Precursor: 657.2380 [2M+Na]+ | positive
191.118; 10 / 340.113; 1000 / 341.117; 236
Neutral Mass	317.1239
Formula	C15H18F3NO3
Instrument	Bruker timsTOF Pro 2
Collision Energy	60 eV
Ccs	234.4
